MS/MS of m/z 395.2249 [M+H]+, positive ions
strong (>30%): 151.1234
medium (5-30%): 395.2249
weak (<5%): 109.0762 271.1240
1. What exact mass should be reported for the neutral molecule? 394.2169
2. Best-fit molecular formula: C23H27FN4O
3. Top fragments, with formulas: 271.1240 C16H16FN2O+; 151.1234 C9H15N2+; 109.0762 C6H9N2+
4. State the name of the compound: 4-fluoro-N-{3-[({1-[5-methyl-1-(propan-2-yl)-1H-pyrazol-4-yl]ethyl}amino)methyl]phenyl}benzamide
5. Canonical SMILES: CC(C)n1ncc(C(C)NCc2cccc(NC(=O)c3ccc(F)cc3)c2)c1C
6. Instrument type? Bruker timsTOF Pro 2
7. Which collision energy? 20 eV
8. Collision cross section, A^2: 192.7
